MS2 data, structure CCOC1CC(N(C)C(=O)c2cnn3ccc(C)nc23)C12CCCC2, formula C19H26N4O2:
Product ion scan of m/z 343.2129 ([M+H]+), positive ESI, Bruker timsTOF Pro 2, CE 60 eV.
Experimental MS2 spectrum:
strong (>30%): 160.051
medium (5-30%): 105.046 132.057
weak (<5%): 78.034 79.055
